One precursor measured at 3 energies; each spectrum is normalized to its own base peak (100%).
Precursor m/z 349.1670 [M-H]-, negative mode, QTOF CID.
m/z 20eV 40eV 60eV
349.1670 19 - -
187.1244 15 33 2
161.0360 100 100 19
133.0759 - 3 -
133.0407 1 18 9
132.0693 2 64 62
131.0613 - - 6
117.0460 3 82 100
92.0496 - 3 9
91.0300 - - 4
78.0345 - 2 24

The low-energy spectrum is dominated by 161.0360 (C8H5N2O2-), the high-energy spectrum by 117.0460 (C7H5N2-).
Q: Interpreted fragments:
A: 187.1244 C12H15N2-; 161.0360 C8H5N2O2-; 133.0407 C7H5N2O-; 132.0693 C8H8N2-; 117.0460 C7H5N2-; 78.0345 C5H4N-
Q: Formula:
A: C20H22N4O2
Q: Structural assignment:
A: O=C(NCC(=O)N1CCN(CC2CC2)c2ccccc21)c1cccnc1
Q: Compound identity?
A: N-{2-[4-(cyclopropylmethyl)-1,2,3,4-tetrahydroquinoxalin-1-yl]-2-oxoethyl}pyridine-3-carboxamide
